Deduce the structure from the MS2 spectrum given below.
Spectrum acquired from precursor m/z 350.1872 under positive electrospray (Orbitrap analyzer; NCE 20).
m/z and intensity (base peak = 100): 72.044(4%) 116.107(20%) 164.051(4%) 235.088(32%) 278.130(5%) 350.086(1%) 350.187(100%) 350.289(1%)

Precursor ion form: [M+H]+. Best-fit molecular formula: C18H24FN3O3. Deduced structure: CC1(C)CN(CCNC(=O)C2CC(=O)Nc3cc(F)ccc32)CCO1.
